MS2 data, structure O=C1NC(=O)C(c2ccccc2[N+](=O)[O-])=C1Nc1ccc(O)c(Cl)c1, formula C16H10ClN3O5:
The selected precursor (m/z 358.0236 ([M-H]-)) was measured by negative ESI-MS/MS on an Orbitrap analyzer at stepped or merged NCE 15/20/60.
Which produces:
358.0222 999 C16H9ClN3O5-
271.0272 873 C14H8ClN2O2-
41.9982 830 CNO-
151.9908 820
297.0303 654 C15H8ClN3O2-
272.0112 647 C14H7ClNO3-
314.0328 313 C15H9ClN3O3-
118.0298 222 C7H4NO-
167.9857 222
235.0510 195 C14H7N2O2-
311.0220 170 C16H8ClN2O3-
102.0347 169 C7H4N-
296.0223 158 C15H7ClN3O2-
165.9940 153
268.0271 135 C14H7ClN3O-
182.9965 126
146.0248 107 C8H4NO2-
286.0379 95 C14H9ClN3O2-
278.0563 94 C15H8N3O3-
116.0141 91 C7H2NO-
